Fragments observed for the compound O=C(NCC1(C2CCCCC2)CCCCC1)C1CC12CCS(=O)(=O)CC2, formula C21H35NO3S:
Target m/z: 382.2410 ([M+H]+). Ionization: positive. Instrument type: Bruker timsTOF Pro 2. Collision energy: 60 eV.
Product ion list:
LARGE (>30%) at m/z 77.0388 [C6H5+] / 91.0546 [C7H7+] / 93.0703 [C7H9+].
MEDIUM (5-30%) at m/z 81.0701 [C6H9+] / 83.0857 [C6H11+] / 95.0858 [C7H11+] / 97.1014 [C7H13+] / 109.1017 [C8H13+].
SMALL (<5%) at m/z 79.0544 [C6H7+] / 123.1170 [C9H15+] / 151.0219.
Ion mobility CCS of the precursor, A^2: 195.9
